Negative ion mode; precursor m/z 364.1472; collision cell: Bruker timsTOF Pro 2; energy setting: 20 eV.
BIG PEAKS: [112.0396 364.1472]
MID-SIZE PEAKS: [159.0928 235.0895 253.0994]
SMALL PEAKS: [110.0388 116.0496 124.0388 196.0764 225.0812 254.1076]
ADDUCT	[M-H]-
FORMULA	C21H20FN3O2
SMILES	Fc1ccc(N2CC(C(=O)N(C)Cc3cc4ccccc4[nH]3)CC2=O)cc1
NAME	1-(4-fluorophenyl)-N-[(1H-indol-2-yl)methyl]-N-methyl-5-oxopyrrolidine-3-carboxamide
